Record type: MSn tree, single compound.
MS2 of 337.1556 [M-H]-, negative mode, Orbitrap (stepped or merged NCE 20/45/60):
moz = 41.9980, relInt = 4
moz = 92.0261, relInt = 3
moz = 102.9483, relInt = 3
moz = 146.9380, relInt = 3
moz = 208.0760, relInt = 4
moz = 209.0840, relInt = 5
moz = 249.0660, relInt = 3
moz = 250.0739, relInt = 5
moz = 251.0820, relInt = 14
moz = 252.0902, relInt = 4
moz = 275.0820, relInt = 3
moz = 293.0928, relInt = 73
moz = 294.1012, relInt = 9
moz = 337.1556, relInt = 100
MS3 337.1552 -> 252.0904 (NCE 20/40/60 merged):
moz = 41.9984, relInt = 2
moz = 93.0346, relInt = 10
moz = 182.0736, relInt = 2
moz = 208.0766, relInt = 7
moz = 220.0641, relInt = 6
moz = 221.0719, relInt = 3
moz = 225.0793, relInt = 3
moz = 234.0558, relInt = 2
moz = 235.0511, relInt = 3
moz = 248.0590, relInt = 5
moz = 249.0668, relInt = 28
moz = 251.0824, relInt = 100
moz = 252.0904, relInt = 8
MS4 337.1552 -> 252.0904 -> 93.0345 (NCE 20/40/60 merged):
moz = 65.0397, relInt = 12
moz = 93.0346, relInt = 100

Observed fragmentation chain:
C20H21N2O3- -(C5H9O)-> C15H12N2O2- -(C9H7N2O)-> C6H5O-
1. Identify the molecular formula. C20H22N2O3
2. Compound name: N-(1-acetyl-2,3-dihydro-1H-indol-6-yl)-4-(propan-2-yloxy)benzamide
3. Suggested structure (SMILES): CC(=O)N1CCc2ccc(NC(=O)c3ccc(OC(C)C)cc3)cc21
